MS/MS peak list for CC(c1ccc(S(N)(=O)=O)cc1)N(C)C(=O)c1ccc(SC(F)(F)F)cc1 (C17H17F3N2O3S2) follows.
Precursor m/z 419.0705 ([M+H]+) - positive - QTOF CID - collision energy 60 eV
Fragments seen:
| m/z | rel. int. | ion |
|---|---|---|
| 77.038 | 29 | C6H5+ |
| 79.980 | 16 | H2NO2S+ |
| 91.055 | 16 | C7H7+ |
| 93.070 | 16 |  |
| 103.055 | 59 | C8H7+ |
| 104.062 | 38 | C8H8+ |
| 105.070 | 20 | C8H9+ |
| 120.081 | 100 |  |
| 121.065 | 44 |  |
| 135.998 | 34 |  |
| 176.998 | 26 |  |
| 204.994 | 96 | C8H4F3OS+ |
